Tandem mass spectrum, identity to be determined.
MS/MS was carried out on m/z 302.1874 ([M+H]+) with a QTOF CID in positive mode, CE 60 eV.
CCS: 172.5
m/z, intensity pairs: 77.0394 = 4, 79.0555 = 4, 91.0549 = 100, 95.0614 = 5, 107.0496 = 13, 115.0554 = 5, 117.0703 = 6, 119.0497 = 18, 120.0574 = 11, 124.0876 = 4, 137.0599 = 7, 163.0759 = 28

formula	C17H23N3O2
smiles	CCn1nc(C)c(NC(C)c2ccc3c(c2)OCCO3)c1C
